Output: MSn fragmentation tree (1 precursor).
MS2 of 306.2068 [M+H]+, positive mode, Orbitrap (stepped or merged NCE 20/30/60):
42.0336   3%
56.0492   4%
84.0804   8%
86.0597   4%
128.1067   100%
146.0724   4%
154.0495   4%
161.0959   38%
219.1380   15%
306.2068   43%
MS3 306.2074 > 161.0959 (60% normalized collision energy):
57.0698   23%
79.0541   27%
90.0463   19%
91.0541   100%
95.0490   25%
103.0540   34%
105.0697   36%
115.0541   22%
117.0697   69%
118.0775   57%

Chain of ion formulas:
C18H28NO3+ -(C7H15NO2)-> C11H13O+
formula: C18H27NO3
smiles: CC(CN1CCOCC1)OC(=O)c1ccc(C(C)(C)C)cc1
